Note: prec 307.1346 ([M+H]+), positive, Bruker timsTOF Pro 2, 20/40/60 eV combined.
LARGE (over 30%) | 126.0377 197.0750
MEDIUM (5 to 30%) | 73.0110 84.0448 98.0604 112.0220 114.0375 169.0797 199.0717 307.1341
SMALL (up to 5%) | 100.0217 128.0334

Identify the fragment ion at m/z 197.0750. C9H13N2OS+
Proposed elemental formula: C13H18N6OS
Which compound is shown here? 4-[(1-cyclopropyl-1H-1,2,3,4-tetrazol-5-yl)methyl]-2-(4-methyl-1,3-thiazol-2-yl)morpholine
Connectivity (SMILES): n1c(C)csc1C1CN(Cc2nnnn2C2CC2)CCO1
